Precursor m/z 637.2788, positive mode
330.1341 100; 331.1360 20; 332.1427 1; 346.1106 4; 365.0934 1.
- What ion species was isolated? [2M+Na]+
- Anyone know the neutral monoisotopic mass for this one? 307.1445
- Anyone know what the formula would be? C14H18FN5O2
- MS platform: Bruker timsTOF Pro 2
- Collision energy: 20 eV
- CCS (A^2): 259.7
